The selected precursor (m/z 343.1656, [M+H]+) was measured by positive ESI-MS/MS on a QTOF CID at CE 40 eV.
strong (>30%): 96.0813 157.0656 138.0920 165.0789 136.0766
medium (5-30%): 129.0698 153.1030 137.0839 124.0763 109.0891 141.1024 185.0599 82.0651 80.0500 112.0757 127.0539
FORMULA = C19H22N2O4
NAME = 2-{3-hydroxy-1-[2-(naphthalen-1-yloxy)acetyl]piperidin-3-yl}acetamide
SMILES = NC(=O)CC1(O)CCCN(C(=O)COc2cccc3ccccc23)C1
